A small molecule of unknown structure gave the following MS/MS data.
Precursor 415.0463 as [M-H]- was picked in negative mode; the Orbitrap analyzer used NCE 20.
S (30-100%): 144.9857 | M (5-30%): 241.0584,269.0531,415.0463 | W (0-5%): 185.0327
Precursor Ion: C18H12ClF4N2O3-
Fragments: 185.0327 C8H4F3N2-, 144.9857 C6H3ClFO-
Formula: C18H13ClF4N2O3
Class: Benzenoids > Benzene and substituted derivatives > Trifluoromethylbenzenes
Smiles: CC(O)(COc1ccc(Cl)c(F)c1)C(=O)Nc1ccc(C#N)c(C(F)(F)F)c1
Name: S-23
